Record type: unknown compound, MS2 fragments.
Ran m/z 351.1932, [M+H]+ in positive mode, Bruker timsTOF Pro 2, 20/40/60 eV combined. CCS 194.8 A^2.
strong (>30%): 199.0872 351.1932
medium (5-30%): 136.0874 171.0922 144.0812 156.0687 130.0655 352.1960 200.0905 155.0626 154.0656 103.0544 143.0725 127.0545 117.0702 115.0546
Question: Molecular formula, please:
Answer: C19H22N6O
Question: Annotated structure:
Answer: Cc1nc2n(n1)CCCC2NC(=O)c1ccc(C)c(-c2cnn(C)c2)c1
